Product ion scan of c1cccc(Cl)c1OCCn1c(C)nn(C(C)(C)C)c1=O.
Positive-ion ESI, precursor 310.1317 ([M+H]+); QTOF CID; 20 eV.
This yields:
100.0516 161
155.0264 230
254.0699 999
310.1328 32
